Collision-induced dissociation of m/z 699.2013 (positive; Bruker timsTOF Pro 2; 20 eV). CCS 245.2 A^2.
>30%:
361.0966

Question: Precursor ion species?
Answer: [2M+Na]+
Question: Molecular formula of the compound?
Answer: C19H15FN2O3
